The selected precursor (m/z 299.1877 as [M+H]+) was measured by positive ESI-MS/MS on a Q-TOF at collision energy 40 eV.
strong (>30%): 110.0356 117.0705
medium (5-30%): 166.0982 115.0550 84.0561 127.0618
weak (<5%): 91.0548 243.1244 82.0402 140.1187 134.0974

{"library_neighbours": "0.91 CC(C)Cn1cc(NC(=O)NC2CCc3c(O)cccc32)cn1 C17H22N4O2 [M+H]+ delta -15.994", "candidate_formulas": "C17H22N4O (+3.6 ppm), C13H27FO6 (+4.2 ppm), C12H28FN2O3P (-5.8 ppm), C12H22F4N4 (+7.9 ppm); 16 CHNOPSFCl formulas within 10 ppm", "formula": "C17H22N4O", "fragments": "166.0982 C8H12N3O+; 127.0618 C4H7N4O+; 117.0705 C9H9+; 115.0550 C9H7+; 110.0356 C4H4N3O+; 84.0561 C3H6N3+", "diagnostic_ions": "91.0548 = benzyl/tropylium", "groups": "urea, benzene ring, pyrazole", "smiles": "CC(C)Cn1cc(NC(=O)NC2Cc3ccccc3C2)cn1"}
